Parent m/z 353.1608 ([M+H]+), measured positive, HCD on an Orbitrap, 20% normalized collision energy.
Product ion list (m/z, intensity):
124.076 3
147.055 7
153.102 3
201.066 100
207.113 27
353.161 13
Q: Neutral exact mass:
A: 352.1535
Q: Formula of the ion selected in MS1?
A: C19H21N4O3+
Q: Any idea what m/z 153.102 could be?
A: C8H13N2O+
Q: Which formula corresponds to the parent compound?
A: C19H20N4O3
Q: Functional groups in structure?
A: amide; benzene ring; pyrrolidine; pyrimidine
Q: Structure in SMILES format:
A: Cc1cc(C2CCCN2C(=O)CCn2cnc3ccccc3c2=O)no1
